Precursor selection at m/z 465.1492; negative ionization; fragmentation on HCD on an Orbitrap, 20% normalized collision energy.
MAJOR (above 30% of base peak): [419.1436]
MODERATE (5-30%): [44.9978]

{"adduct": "[M+HCOO]-", "neutral_mass": "420.1508", "formula": "C24H24N2O3S", "rdbe": "14", "groups": "amide; methoxy; benzene ring; thiophene", "smiles": "COc1ccc(CCC(=O)Nc2ccc3c(c2)CN(C(=O)c2cccs2)CC3)cc1"}
